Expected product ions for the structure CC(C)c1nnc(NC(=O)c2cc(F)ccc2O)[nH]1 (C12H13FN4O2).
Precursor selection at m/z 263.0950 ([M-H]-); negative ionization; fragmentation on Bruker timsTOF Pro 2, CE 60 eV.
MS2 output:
peak(89.0036, 2) C6HO-;
peak(91.0191, 7) C6H3O-;
peak(108.0248, 2) C6H3FN-;
peak(109.0515, 48) C4H5N4-;
peak(110.0597, 37) C6H8NO-;
peak(111.0248, 24) C6H4FO-;
peak(116.0134, 2) C7H2NO-;
peak(120.0266, 2) C7H3FN-;
peak(125.0832, 58) C5H9N4-;
peak(135.0308, 100) C5H3N4O-;
peak(136.0200, 23) C7H3FNO-;
peak(151.0624, 10) C6H7N4O-;
peak(174.0234, 2);
peak(175.0283, 3);
peak(229.0525, 27) C11H6FN4O-
